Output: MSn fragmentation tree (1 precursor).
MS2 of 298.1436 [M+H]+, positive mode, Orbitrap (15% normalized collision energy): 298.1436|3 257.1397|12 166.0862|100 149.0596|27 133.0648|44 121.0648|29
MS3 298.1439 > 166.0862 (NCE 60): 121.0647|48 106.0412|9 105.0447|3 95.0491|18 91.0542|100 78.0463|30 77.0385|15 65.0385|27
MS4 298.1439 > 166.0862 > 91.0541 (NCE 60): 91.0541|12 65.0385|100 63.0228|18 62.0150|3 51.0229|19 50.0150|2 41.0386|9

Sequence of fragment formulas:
C18H20NO3+ -(C9H8O)-> C9H12NO2+ -(C2H5NO2)-> C7H7+
{"formula": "C18H19NO3", "smiles": "COc1cccc(CC(=O)NC2c3ccccc3CC2O)c1"}
